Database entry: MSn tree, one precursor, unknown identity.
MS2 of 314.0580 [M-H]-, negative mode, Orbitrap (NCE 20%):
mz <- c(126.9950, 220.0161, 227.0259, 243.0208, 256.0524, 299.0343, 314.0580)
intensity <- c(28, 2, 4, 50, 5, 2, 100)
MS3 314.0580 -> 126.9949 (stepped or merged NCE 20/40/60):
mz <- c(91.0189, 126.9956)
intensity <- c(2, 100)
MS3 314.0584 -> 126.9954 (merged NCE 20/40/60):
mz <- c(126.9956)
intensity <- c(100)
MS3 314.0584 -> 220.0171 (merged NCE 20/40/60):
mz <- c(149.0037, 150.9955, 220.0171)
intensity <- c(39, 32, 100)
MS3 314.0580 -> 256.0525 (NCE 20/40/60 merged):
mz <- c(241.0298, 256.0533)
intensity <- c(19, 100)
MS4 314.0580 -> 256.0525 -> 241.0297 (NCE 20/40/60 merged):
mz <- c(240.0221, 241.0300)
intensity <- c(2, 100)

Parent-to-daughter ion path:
C17H13ClNO3- -(C11H9NO2)-> C6H4ClO-
C17H13ClNO3- -(C11H9NO2)-> C6H4ClO-
C17H13ClNO3- -(C2H2O2)-> C15H11ClNO- -(CH3)-> C14H8ClNO-
- Elemental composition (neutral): C17H14ClNO3
- SMILES: CN1CC(O)=C(c2ccccc2Oc2ccc(Cl)cc2)C1=O
